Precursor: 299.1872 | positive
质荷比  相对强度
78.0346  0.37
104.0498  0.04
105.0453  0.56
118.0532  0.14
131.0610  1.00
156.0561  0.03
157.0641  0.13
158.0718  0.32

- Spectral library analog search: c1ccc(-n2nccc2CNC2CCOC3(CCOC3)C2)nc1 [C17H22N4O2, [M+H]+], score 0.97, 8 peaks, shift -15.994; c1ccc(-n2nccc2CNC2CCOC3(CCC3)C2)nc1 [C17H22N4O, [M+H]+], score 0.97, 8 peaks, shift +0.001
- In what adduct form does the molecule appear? [M+H]+
- Molecule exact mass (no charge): 298.1794
- Neutral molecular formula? C17H22N4O
- Fragment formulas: 158.0718 C9H8N3+, 156.0561 C9H6N3+, 131.0610 C8H7N2+, 118.0532 C7H6N2+, 105.0453 C6H5N2+, 78.0346 C5H4N+
- Proposed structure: c1cnn(-c2ccccn2)c1CNC1CCOC(C2CC2)C1
- Instrument: Bruker timsTOF Pro 2
- Which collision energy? 60 eV
- CCS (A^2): 171.4
